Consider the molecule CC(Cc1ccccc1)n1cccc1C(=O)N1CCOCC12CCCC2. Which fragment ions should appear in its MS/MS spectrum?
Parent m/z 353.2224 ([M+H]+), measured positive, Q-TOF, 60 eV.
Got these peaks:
79.0552 3 C6H7+
81.0708 4 C6H9+
91.0551 100 C7H7+
94.0299 20 C5H4NO+
94.0662 2 C6H8N+
115.0550 6
117.0707 8 C9H9+
137.0716 2 C7H9N2O+
145.0655 12
167.0816 4 C8H11N2O2+
168.0824 3 C12H10N+
182.0972 5 C13H12N+
183.0684 2 C12H9NO+
194.0964 4 C14H12N+
CCS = 179.7
